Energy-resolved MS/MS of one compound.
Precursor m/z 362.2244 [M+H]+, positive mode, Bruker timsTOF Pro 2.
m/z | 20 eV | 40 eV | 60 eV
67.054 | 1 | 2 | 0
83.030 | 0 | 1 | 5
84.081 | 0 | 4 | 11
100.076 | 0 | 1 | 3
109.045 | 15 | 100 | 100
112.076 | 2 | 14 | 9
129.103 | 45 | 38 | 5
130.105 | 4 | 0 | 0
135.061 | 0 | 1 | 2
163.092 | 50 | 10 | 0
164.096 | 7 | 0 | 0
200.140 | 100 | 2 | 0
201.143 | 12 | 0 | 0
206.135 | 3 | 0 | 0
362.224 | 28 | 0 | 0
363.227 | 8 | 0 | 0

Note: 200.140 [C9H18N3O2+] is the top peak at low CE, replaced by 109.045 [C7H6F+] once the energy is high.
{"fragments": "200.140 C9H18N3O2+; 163.092 C11H12F+; 129.103 C6H13N2O+; 112.076 C6H10NO+; 109.045 C7H6F+; 84.081 C5H10N+", "formula": "C20H28FN3O2", "name": "1-(2-{[cyclobutyl(4-fluorophenyl)methyl]amino}propanoyl)piperidine-3-carboxamide", "smiles": "CC(NC(c1ccc(F)cc1)C1CCC1)C(=O)N1CCCC(C(N)=O)C1"}
